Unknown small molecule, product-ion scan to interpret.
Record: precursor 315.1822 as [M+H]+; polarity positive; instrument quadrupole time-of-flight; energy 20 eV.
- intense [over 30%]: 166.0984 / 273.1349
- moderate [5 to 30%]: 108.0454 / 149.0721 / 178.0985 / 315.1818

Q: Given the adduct [M+H]+, what is the neutral mass? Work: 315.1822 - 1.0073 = 314.1749 Da.
Accurate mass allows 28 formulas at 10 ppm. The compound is C17H22N4O2 (+2.1 ppm, 9 rings plus double bonds).
Fragment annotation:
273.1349 C14H17N4O2+, loss of propene (C3H6)
178.0985 C9H12N3O+, loss of C8H11NO
166.0984 C8H12N3O+, loss of C9H11NO
149.0721 C8H9N2O+, loss of C9H14N2O
108.0454 C6H6NO+, loss of C11H17N3O
Cleavage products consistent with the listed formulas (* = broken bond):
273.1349 *c1cc(C(=O)NCc2ccc(OC(C)C)nc2)nn1C
178.0985 *CNC(=O)c1cc(C2CC2)n(C)n1
166.0984 *NC(=O)c1cc(C2CC2)n(C)n1
149.0721 *C(=O)c1cc(C2CC2)n(C)n1
Annotation: CC(C)Oc1ccc(CNC(=O)c2cc(C3CC3)n(C)n2)cn1, C17H22N4O2
